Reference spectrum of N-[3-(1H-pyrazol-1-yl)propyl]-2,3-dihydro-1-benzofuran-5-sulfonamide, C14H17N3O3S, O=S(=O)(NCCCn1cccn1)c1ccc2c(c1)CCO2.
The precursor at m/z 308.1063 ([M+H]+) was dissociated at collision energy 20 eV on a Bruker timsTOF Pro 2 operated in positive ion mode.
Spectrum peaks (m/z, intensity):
109.077 28
119.050 5
167.017 12
183.011 55
188.049 60
212.038 4
240.070 12
308.107 100
Ion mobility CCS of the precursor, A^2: 169.1
